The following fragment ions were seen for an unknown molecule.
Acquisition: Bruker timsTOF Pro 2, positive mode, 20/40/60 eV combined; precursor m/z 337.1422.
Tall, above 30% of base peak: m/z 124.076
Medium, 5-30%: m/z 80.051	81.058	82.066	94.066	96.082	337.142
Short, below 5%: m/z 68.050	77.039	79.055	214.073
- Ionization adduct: [M+H]+
- Which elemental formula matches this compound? C17H16N6O2
- Molecule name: 3-phenyl-6-{[5-(propan-2-yl)-1,3-oxazol-2-yl]methyl}-3H,6H,7H-[1,2,3]triazolo[4,5-d]pyrimidin-7-one
- Putative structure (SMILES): CC(C)c1cnc(Cn2cnc3c(nnn3-c3ccccc3)c2=O)o1
